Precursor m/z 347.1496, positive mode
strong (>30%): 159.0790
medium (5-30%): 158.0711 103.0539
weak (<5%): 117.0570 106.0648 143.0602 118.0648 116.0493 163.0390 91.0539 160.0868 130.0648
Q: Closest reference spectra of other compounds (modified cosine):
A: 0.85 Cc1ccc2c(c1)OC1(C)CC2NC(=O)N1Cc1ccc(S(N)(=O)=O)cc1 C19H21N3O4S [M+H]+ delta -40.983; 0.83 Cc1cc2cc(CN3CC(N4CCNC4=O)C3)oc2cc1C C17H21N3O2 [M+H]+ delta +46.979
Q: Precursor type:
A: [M+H]+
Q: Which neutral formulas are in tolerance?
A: C10H24FN4O6P (+1.7 ppm), C20H18N4O2 (-1.9 ppm), C19H22O6 (+2.0 ppm); 37 CHNOPSFCl formulas within 5 ppm
Q: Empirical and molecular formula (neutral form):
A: C20H18N4O2
Q: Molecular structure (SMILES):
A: CC(=O)N1c2nc(-c3ccccc3)cn2N(C(C)=O)C1c1ccccc1
Q: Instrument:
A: Orbitrap ID-X
Q: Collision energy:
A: NCE 60
